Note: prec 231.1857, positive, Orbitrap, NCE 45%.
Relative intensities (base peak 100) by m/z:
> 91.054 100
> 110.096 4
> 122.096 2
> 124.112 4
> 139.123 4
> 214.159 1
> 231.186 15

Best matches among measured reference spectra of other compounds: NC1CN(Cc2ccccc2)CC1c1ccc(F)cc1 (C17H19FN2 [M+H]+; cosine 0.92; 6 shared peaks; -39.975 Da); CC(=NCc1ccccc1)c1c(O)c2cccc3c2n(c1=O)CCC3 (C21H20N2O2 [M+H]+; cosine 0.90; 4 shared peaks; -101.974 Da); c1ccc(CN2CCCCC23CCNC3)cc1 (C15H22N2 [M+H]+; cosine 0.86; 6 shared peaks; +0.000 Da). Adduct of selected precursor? [M+H]+. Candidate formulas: C15H22N2 (+0.5 ppm), C12H23FN2O (-4.4 ppm). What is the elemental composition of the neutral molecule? C15H22N2. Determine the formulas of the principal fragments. 139.123 C8H15N2+; 124.112 C8H14N+; 110.096 C7H12N+; 91.054 C7H7+. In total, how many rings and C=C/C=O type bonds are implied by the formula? 6. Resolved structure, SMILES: c1ccc(CN2CCC3(CCNC3)CC2)cc1.
